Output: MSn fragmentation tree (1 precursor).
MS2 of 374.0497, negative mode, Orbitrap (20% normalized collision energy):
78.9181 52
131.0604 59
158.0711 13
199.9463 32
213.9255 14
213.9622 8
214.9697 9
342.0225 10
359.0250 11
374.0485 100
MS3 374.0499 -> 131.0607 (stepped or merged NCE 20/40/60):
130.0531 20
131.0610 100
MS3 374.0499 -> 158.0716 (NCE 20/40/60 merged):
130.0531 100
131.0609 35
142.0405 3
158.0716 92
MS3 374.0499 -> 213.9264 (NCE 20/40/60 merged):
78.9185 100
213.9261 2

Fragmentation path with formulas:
C17H17BrN3O2- -(C9H10BrNO2)-> C8H7N2-
C17H17BrN3O2- -(C8H9BrO2)-> C9H8N3-
adduct: [M-H]-
formula: C17H18BrN3O2
smiles: c12ccccc1[nH]c(CNCc1cc(Br)cc(OC)c1OC)n2
